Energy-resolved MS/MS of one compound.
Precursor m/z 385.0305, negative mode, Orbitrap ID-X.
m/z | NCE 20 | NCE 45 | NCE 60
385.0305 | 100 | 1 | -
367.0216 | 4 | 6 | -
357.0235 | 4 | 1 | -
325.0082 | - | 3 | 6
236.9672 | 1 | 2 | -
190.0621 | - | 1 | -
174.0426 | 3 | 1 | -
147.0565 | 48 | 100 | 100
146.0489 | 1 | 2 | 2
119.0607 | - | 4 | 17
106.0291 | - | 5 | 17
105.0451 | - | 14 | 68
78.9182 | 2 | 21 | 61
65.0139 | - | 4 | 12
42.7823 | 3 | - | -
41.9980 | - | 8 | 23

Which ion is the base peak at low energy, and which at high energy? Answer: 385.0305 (C17H14BrN4O2-) and 147.0565 (C8H7N2O-), respectively.
{"adduct": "[M-H]-", "formula": "C17H15BrN4O2", "smiles": "CC(=NNC(=O)c1cc(-c2ccc(C)o2)[nH]n1)c1ccc(Br)cc1"}
